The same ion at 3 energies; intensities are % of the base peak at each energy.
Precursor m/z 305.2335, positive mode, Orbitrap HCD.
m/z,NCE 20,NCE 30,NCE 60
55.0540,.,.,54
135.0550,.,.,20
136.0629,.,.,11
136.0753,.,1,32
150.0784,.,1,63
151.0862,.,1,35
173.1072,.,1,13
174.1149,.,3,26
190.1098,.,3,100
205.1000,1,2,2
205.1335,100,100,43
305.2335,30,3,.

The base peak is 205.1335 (C12H17N2O+) when the collision energy is low and 190.1098 (C11H14N2O+) when it is high.
ADDUCT: [M+H]+
FORMULA: C17H28N4O
SMILES: COc1cc(N2CCC(N3CCN(C)CC3)CC2)ccc1N
